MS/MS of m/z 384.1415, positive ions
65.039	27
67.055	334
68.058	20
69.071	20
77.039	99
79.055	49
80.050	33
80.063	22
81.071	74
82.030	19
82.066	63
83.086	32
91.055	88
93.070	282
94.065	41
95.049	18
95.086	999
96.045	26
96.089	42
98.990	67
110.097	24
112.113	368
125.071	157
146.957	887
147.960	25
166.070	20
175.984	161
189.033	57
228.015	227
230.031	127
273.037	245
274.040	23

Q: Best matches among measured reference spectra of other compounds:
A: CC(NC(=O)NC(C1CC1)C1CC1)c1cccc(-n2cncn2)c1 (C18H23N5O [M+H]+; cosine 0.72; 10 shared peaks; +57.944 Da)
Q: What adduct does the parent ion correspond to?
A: [M+H]+
Q: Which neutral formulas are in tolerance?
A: C17H25N3O3S2 (+1.3 ppm), C18H18FN7S (+3.6 ppm), C14H23F2N3O5S (+4.1 ppm), C16H24F3NO4S (-9.4 ppm); 107 CHNOPSFCl formulas within 10 ppm
Q: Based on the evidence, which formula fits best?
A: C17H25N3O3S2
Q: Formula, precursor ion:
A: C17H26N3O3S2+
Q: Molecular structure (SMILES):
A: O=C(NCC1CCN(S(=O)(=O)c2cccs2)C1)N1CC(CC2CC2)C1
Q: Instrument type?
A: Bruker timsTOF Pro 2
Q: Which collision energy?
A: 40 eV
Q: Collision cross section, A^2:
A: 186.5
